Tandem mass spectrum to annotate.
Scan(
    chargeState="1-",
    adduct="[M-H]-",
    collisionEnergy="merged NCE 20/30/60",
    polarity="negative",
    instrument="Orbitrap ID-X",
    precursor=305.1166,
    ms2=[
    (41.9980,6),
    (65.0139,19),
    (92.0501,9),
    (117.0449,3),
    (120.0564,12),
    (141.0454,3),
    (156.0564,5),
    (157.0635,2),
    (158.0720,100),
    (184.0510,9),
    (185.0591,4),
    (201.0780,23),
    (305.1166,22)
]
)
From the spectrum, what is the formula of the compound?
C16H14N6O
Annotation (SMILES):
Nc1c(C(=O)NN=Cc2cccnc2)cnn1-c1ccccc1
